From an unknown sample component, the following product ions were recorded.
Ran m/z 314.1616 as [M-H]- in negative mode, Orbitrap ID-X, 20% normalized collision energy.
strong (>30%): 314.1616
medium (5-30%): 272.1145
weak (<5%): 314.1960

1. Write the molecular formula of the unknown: C16H21N5O2
2. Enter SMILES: CC(C)n1cnnc1C1CCN(C(=O)c2cncc(O)c2)CC1
